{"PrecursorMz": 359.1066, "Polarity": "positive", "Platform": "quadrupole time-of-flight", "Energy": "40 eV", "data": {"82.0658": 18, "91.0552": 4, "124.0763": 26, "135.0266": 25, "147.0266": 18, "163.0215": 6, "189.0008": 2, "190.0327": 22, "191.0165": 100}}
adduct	[M+H]+
neutral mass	358.0987
precursor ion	C18H19N2O4S+
fragments	191.0165 C10H7O2S+; 190.0327 C10H8NOS+; 147.0266 C9H7S+; 135.0266 C8H7S+; 124.0763 C7H10NO+
formula	C18H18N2O4S
rdbe	11
groups	carboxylic acid; amide; benzene ring; thiophene
smiles	Cc1noc(C)c1C(C)C(=O)NCc1c(C(=O)O)sc2ccccc12
name	3-{[2-(3,5-dimethyl-1,2-oxazol-4-yl)propanamido]methyl}-1-benzothiophene-2-carboxylic acid
